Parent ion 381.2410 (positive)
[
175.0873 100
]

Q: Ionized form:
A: [M+H]+
Q: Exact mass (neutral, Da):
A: 380.2325
Q: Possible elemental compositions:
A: C15H30F2N6O3 (-2.7 ppm), C23H31F3O (+2.7 ppm), C23H34F2S (-3.2 ppm), C21H28N6O (+3.3 ppm), C18H38ClN2O2P (-5.8 ppm); 40 CHNOPSFCl formulas within 10 ppm
Q: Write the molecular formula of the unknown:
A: C21H28N6O
Q: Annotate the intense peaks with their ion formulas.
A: 175.0873 C10H11N2O+
Q: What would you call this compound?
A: N-[1-(6-ethylpyrimidin-4-yl)piperidin-4-yl]-6-(pyrrolidin-1-yl)pyridine-3-carboxamide
Q: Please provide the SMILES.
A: CCc1cc(N2CCC(NC(=O)c3ccc(N4CCCC4)nc3)CC2)ncn1
Q: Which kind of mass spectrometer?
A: Bruker timsTOF Pro 2
Q: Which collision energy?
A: 40 eV
